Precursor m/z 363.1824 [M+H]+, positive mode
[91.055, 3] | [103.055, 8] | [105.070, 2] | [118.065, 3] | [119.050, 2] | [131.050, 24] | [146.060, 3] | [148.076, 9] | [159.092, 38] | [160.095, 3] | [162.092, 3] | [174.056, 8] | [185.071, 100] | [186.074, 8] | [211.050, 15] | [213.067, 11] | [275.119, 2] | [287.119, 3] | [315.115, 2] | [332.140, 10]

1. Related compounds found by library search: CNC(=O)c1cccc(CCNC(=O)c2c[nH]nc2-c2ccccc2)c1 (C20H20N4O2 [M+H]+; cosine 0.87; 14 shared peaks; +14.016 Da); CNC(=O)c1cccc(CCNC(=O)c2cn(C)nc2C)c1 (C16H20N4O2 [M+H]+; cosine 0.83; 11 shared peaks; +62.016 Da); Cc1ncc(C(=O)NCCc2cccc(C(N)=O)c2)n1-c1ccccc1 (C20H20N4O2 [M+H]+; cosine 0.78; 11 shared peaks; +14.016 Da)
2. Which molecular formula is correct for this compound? C21H22N4O2
3. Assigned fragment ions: 332.140 C20H18N3O2+, 185.071 C11H9N2O+, 174.056 C10H8NO2+, 159.092 C10H11N2+, 148.076 C9H10NO+, 131.050 C9H7O+, 118.065 C8H8N+, 103.055 C8H7+
4. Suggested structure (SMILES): CNC(=O)c1cccc(CCNC(=O)c2cn(C)nc2-c2ccccc2)c1
5. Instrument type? Bruker timsTOF Pro 2
6. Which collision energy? 40 eV
7. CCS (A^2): 181.9
